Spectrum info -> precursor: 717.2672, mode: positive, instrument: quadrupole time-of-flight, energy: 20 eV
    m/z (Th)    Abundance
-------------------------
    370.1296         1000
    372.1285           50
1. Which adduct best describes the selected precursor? [2M+Na]+
2. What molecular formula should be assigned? C18H22ClN3O2
